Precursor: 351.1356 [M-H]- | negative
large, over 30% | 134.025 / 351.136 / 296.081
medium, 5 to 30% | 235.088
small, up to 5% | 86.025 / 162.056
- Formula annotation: C20H20N2O4
- Propose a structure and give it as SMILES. O=C(Nc1ccccc1OCC1CC1)c1cccc(N2CCOC2=O)c1
- Which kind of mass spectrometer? Bruker timsTOF Pro 2
- Which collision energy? 20/40/60 eV combined
- CCS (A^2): 188.2
